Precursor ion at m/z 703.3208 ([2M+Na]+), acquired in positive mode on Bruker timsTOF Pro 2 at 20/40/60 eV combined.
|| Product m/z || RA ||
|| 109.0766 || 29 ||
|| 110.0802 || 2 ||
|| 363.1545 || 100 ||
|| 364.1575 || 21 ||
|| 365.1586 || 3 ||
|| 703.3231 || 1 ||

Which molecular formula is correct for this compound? C17H20N6O2. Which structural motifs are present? ester; pyrazole; pyrimidine. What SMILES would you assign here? Cc1cc(C)nc(-n2cc(C(=O)OCCCn3cccn3)c(C)n2)n1.
